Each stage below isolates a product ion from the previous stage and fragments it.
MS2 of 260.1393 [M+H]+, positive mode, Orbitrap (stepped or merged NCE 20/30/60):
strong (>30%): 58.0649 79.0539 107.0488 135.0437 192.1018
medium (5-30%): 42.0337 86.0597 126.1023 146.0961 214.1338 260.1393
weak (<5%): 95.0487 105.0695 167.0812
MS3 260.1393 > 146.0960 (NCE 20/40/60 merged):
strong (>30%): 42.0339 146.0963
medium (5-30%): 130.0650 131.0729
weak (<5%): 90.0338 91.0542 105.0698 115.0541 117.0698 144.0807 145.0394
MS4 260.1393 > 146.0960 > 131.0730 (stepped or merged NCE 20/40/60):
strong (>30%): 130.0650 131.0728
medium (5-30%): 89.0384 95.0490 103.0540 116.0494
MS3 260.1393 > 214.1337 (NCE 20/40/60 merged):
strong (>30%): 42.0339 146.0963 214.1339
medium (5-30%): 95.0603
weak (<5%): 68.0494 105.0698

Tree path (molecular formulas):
C14H18N3O2+ -(C4H6N2O2)-> C10H12N+ -(CH3)-> C9H9N+
C14H18N3O2+ -(CH2O2)-> C13H16N3+
1. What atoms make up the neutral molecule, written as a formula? C14H17N3O2
2. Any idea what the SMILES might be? CN(CCn1cccn1)C(C(=O)O)c1ccccc1
